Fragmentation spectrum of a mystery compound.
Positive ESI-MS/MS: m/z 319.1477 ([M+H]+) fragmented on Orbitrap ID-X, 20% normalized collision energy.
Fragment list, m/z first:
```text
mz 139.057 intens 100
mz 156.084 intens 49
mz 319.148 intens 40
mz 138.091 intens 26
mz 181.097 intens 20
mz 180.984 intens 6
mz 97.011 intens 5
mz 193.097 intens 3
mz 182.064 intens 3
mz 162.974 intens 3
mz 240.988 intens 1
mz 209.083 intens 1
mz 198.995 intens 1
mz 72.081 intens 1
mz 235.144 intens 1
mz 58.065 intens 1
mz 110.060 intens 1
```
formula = C17H22N2O2S
smiles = CCOc1ccc(NC(=O)NCC(C)(C)c2ccsc2)cc1
